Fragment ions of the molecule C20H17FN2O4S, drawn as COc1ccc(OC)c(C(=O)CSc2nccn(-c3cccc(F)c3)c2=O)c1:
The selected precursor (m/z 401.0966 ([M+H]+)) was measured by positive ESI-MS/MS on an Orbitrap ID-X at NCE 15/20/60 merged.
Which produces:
165.055 999 C9H9O3+
106.065 201
58.065 159
401.096 105 C20H18FN2O4S+
266.118 99
125.059 53 C7H9O2+
95.049 49 C6H7O+
122.036 48 C7H6O2+
109.064 44 C7H9O+
175.066 42
168.041 42
135.055 40
105.069 37 C8H9+
121.064 30 C8H9O+
263.029 25 C12H8FN2O2S+
79.054 25 C6H7+
235.034 24 C11H8FN2OS+
164.046 23 C9H8O3+
91.054 21 C7H7+
